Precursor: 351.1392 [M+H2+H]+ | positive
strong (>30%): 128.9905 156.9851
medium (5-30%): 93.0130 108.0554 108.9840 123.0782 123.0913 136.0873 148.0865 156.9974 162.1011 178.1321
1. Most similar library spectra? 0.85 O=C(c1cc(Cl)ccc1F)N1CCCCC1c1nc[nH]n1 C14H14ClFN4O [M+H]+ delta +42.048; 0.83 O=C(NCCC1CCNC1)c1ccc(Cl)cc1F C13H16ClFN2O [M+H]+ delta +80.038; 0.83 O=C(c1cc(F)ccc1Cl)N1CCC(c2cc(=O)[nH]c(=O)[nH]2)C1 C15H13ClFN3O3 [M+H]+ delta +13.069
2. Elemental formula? C17H18ClFN4O
3. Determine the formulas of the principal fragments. 162.1011 C9H12N3+; 156.9851 C7H3ClFO+; 148.0865 C8H10N3+; 136.0873 C7H10N3+; 128.9905 C6H3ClF+; 108.9840 C6H2Cl+; 108.0554 C5H6N3+; 93.0130 C6H2F+
4. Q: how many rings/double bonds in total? 10
5. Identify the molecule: 1-(3-chloro-4-fluorobenzoyl)-3-(5-cyclopropyl-1H-1,2,4-triazol-3-yl)piperidine
6. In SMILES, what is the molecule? O=C(c1ccc(F)c(Cl)c1)N1CCCC(c2n[nH]c(C3CC3)n2)C1
7. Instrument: Bruker timsTOF Pro 2
8. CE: 60 eV
9. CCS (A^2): 182.8
